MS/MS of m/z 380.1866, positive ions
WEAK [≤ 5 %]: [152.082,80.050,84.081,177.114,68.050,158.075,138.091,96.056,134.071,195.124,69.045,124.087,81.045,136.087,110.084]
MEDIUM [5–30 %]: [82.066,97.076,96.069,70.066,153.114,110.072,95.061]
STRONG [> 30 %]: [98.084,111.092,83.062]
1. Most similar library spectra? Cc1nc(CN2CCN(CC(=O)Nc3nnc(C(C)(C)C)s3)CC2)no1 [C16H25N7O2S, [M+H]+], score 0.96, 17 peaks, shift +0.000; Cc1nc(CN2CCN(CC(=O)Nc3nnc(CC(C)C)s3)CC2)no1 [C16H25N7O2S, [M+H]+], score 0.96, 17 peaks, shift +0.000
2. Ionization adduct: [M+H]+
3. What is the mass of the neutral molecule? 379.1790
4. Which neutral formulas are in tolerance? C16H25N7O2S (+0.7 ppm), C14H27FN5O4P (+2.3 ppm), C23H25NO4 (+2.5 ppm), C10H27F2N7O4S (-5.3 ppm), C12H25N7O7 (-5.9 ppm); 67 CHNOPSFCl formulas within 10 ppm
5. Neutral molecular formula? C16H25N7O2S
6. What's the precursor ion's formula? C16H26N7O2S+
7. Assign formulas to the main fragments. 111.092 C6H11N2+, 98.084 C5H10N2+, 97.076 C5H9N2+, 83.062 C4H7N2+, 82.066 C5H8N+
8. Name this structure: N-(5-butyl-1,3,4-thiadiazol-2-yl)-2-{4-[(5-methyl-1,2,4-oxadiazol-3-yl)methyl]piperazin-1-yl}acetamide
9. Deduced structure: CCCCc1nnc(NC(=O)CN2CCN(Cc3noc(C)n3)CC2)s1
10. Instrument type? Bruker timsTOF Pro 2
11. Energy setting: 60 eV
12. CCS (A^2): 201.9
